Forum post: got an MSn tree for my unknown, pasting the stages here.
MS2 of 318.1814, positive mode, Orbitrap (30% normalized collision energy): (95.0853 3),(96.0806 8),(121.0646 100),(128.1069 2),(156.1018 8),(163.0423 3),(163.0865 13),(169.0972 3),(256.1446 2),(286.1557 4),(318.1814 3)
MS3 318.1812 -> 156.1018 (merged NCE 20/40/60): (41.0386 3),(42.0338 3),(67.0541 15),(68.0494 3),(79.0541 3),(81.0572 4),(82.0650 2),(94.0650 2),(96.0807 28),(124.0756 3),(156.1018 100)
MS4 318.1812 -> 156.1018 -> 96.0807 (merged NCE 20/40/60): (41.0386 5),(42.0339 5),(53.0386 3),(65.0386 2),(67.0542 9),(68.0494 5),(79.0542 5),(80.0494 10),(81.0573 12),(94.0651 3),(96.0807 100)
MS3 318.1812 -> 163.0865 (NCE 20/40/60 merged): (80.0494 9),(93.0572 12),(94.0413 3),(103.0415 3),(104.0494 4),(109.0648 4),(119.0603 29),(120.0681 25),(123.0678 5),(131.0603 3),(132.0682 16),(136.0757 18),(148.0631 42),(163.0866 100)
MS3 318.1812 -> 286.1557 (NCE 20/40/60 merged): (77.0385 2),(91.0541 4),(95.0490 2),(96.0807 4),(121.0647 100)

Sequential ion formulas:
C17H24N3O3+ -(C8H13NO2)-> C9H11N2O+
C17H24N3O3+ -(CH4O)-> C16H20N3O2+
ADDUCT: [M+H]+
FORMULA: C17H23N3O3
SMILES: COCC1(c2nc(Cc3ccc(OC)cc3)no2)CCNCC1
